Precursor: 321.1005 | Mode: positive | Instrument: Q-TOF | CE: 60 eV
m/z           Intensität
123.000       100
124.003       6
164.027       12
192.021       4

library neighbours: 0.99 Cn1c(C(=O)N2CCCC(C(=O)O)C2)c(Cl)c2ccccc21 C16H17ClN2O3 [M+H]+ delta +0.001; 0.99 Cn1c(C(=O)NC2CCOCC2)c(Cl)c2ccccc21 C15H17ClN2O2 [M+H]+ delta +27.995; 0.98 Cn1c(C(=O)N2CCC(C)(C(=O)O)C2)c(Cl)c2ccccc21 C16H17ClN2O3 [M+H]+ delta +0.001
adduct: [M+H]+
formula: C16H17ClN2O3
groups: carboxylic acid, amide, benzene ring, indole, piperidine, aryl chloride
smiles: Cn1c(C(=O)N2CCC(C(=O)O)CC2)c(Cl)c2ccccc21
